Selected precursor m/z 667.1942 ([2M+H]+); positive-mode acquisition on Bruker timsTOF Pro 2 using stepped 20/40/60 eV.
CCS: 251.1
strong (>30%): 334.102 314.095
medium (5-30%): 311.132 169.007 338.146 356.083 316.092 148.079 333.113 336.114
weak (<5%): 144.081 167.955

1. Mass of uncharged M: 333.0947
2. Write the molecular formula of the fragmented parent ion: C32H33F2N6O4S2+
3. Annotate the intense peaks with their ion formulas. 316.092 C16H15FN3OS+; 144.081 C10H10N+
4. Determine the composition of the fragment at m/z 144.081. C10H10N+
5. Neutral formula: C16H16FN3O2S
6. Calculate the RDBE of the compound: 10
7. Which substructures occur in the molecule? amide; benzene ring; pyrrolidine; thiazole
8. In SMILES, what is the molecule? CC(=O)Nc1nc(C(=O)N2CCC(F)(c3ccccc3)C2)cs1
